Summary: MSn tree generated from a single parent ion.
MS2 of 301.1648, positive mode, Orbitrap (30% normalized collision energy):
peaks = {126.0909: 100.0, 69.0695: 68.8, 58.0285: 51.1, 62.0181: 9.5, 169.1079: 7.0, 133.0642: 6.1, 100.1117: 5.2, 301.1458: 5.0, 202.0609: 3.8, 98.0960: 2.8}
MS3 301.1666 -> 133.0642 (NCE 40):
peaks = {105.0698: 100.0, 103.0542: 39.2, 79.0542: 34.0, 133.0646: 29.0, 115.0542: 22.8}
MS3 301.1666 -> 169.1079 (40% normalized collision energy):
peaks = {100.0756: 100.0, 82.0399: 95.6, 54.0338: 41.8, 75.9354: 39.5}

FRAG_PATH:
C16H21N4O2+ -(C9H8O)-> C7H13N4O+
1. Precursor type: [M+H]+
2. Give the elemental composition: C16H20N4O2
3. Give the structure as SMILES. N(Cc1noc(-c2ccccc2)n1)C(=O)N(C)C1CCCC1
